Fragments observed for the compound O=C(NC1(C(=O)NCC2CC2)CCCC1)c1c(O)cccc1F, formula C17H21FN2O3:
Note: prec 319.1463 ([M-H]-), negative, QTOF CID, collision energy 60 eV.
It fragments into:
[91.0190] 45 [C6H3O-] | [111.0251] 100 [C6H4FO-] | [116.0146] 3 [C7H2NO-] | [128.0718] 5 | [136.0207] 11 [C7H3FNO-]
